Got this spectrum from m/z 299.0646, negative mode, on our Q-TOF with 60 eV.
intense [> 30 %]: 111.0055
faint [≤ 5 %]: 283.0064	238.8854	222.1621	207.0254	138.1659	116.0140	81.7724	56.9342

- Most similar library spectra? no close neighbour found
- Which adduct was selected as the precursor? [M-H]-
- What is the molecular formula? C13H11F3N2O3
- Formula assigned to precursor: C13H10F3N2O3-
- Assigned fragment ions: 111.0055 C6HF2-
- In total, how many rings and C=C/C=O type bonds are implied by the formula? 8
- Structural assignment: COc1cc(C(=O)NC(C)c2cc(F)c(F)c(F)c2)on1
